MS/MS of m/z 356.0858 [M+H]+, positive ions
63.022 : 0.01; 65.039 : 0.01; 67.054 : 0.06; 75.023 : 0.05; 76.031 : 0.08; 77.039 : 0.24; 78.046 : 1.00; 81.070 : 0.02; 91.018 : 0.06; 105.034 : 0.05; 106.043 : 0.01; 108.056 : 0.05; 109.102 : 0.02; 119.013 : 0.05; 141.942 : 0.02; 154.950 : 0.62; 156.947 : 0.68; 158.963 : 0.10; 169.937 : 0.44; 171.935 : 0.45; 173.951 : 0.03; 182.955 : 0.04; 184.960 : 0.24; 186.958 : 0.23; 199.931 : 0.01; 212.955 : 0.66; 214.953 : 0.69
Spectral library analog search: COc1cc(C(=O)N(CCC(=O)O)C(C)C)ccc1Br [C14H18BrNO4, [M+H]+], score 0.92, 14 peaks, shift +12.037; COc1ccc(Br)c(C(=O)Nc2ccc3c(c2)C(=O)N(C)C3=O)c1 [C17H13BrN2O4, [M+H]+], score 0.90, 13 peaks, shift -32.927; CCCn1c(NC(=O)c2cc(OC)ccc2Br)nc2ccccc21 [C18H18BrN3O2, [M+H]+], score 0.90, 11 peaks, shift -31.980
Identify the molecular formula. C16H22BrNO3
Major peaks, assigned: 212.955 C8H6BrO2+, 184.960 C7H6BrO+, 169.937 C6H3BrO+, 154.950 C6H4Br+, 78.046 C6H6+, 77.039 C6H5+, 76.031 C6H4+, 67.054 C5H7+
Diagnostic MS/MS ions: 105.034 = benzoyl; 77.039 = phenyl
Groups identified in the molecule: amide; alcohol; methoxy; benzene ring; aryl bromide
Structure, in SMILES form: COc1ccc(C(=O)NCC(O)C2CCCCC2)cc1Br
Instrument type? Bruker timsTOF Pro 2
CE: 60 eV
Collision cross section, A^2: 180.5
